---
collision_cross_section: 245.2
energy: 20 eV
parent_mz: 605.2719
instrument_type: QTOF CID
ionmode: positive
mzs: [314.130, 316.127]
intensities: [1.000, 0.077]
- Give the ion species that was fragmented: [2M+Na]+
- What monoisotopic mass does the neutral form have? 291.1405
- Proposed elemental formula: C15H21N3OS
- Which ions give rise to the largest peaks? 314.130 C15H21N3NaOS+
